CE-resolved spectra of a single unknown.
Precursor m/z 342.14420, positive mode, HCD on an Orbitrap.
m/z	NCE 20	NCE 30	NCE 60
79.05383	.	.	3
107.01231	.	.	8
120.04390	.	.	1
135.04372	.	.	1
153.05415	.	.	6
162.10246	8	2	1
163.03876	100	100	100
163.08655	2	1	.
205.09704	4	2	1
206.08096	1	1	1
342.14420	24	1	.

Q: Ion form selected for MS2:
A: [M+H]+
Q: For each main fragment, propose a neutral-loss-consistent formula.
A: 163.03876 C9H7O3+
Q: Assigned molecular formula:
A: C18H19N3O4
Q: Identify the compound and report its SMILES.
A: Cc1ccc(C(=O)NCCNC(=O)c2ccc3c(c2)OCCO3)cn1
